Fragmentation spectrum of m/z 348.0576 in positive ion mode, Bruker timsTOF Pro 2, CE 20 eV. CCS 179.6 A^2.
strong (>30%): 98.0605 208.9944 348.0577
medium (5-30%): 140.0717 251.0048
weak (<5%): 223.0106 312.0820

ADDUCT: [M+H]+
NEUTRAL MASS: 347.0495
FRAGMENTS: 251.0048 C11H8ClN2OS+; 208.9944 C9H6ClN2S+; 98.0605 C5H8NO+
FORMULA: C16H14ClN3O2S
RDBE: 11
SMILES: c12ccccc1c(Cl)c(-c1noc(CC3CCCC(=O)N3)n1)s2
